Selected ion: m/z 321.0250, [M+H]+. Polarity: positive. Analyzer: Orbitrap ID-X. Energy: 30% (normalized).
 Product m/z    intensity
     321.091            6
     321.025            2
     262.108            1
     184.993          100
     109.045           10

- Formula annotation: C15H10ClFN2OS
- Determine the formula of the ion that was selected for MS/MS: C15H11ClFN2OS+
- Any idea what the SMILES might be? O=C(Cc1ccc(F)cc1)Nc1nc2c(Cl)cccc2s1
